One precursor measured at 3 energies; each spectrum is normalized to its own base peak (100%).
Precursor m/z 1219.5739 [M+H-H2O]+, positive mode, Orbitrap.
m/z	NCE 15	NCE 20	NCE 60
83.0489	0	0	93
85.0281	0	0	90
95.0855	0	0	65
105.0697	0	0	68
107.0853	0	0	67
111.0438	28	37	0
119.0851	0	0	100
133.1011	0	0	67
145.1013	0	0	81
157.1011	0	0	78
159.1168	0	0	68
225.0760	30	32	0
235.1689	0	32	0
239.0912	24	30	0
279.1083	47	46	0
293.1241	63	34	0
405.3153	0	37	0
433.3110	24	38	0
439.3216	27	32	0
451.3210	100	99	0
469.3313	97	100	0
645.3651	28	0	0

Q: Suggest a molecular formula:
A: C58H92O28
Q: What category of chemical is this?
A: Prenol lipids / Terpene glycosides
Q: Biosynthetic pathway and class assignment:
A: Terpenoids / Triterpenoids
Q: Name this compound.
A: Butyroside C
Q: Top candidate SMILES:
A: CC1OC(OC2C(O)COC(OC3C(C)OC(OC4C(OC(=O)C56CCC(C)(C)CC5C5=CCC7C8(C)CC(O)C(OC9OC(C(=O)O)C(O)C(O)C9O)C(C)(CO)C8C(O)CC7(C)C5(C)CC6)OCC(O)C4O)C(O)C3O)C2O)C(O)C(O)C1O
Q: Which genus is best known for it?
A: Mimusops
